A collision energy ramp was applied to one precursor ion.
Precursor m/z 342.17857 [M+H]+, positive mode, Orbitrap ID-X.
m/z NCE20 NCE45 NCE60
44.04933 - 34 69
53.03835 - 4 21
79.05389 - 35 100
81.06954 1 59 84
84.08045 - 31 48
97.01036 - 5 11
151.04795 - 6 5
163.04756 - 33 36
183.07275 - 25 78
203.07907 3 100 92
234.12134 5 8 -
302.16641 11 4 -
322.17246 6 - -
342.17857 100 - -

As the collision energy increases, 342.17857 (C17H23F3N3O+) gives way to 79.05389 (C6H7+) as the dominant ion.
1. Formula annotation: C17H22F3N3O
2. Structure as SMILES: C#CCCCCC(=O)N(C)CC1CCc2nc(C(F)(F)F)cn2C1
3. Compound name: N-methyl-N-{[2-(trifluoromethyl)-5H,6H,7H,8H-imidazo[1,2-a]pyridin-6-yl]methyl}hept-6-ynamide
